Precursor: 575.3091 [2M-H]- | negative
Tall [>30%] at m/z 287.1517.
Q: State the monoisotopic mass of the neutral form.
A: 288.1586
Q: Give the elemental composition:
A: C15H20N4O2
Q: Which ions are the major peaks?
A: 287.1517 C15H19N4O2-
Q: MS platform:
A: Bruker timsTOF Pro 2
Q: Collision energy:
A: 20 eV
Q: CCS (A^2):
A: 240.4
